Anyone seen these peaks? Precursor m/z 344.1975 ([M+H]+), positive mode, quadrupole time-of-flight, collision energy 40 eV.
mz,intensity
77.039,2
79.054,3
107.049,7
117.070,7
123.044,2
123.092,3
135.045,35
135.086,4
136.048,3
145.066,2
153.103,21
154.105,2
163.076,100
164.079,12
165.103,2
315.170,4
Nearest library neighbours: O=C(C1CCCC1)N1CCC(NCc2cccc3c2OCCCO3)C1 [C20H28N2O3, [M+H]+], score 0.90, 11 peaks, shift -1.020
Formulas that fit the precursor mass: C19H25N3O3 (+1.8 ppm), C10H30N7O2PS (-5.0 ppm), C12H30FN5OS2 (+7.7 ppm); 40 CHNOPSFCl formulas within 10 ppm
Top-ranked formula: C19H25N3O3
Proposed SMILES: C(NCC1CCOC1c1nccn1C)c1cccc2c1OCCCO2
